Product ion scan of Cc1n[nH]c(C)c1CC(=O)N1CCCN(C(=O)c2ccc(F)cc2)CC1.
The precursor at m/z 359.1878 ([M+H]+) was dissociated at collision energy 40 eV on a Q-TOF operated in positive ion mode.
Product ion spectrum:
peak 123.0245 / 100; peak 109.0765 / 68; peak 180.0824 / 16; peak 223.1246 / 11; peak 95.0297 / 11; peak 137.0715 / 6
CCS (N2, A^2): 185.3
